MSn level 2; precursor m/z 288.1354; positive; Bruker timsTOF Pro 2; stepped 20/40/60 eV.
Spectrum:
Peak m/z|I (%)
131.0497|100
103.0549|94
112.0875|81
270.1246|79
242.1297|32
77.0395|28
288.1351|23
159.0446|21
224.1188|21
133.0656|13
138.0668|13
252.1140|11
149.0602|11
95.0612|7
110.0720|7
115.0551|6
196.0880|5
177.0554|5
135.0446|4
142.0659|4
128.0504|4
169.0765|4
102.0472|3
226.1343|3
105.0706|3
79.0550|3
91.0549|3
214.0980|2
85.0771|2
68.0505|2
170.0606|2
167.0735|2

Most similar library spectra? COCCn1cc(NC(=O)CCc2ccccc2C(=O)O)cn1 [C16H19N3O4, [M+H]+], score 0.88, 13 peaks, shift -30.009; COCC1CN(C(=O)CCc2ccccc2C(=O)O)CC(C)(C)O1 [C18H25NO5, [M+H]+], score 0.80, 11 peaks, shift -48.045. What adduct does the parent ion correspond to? [M+H]+. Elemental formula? C15H17N3O3. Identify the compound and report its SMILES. CCn1cc(NC(=O)CCc2ccccc2C(=O)O)cn1.
